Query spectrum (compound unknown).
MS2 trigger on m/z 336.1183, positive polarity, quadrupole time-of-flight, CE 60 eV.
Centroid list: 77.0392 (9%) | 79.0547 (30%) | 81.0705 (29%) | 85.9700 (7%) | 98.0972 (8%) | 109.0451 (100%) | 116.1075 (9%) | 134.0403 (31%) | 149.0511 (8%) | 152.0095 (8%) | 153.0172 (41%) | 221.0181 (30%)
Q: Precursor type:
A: [M+H]+
Q: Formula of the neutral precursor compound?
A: C16H18FN3O2S
Q: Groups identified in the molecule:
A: alcohol; urea; benzene ring; piperidine; thiazole; aryl fluoride
Q: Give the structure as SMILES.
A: O=C(Nc1ncc(-c2ccccc2F)s1)N1CCC(CO)CC1
Q: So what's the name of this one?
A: N-[5-(2-fluorophenyl)-1,3-thiazol-2-yl]-4-(hydroxymethyl)piperidine-1-carboxamide
